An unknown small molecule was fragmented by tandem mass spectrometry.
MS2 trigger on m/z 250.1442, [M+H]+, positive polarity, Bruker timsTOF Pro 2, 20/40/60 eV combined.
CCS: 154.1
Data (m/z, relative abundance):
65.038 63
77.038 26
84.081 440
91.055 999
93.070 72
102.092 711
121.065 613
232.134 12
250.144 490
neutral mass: 249.1365
precursor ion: C14H20NO3+
fragments: 121.065 C8H9O+, 102.092 C5H12NO+, 93.070 C7H9+, 91.055 C7H7+, 84.081 C5H10N+, 65.038 C5H5+
diagnostic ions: 91.055 = benzyl/tropylium; 84.081 = tetrahydropyridinium (piperidine type); 77.038 = phenyl
formula: C14H19NO3
rdbe: 6
groups: amide; alcohol; methoxy; benzene ring; piperidine
smiles: COc1ccccc1CC(=O)N1CCCC(O)C1
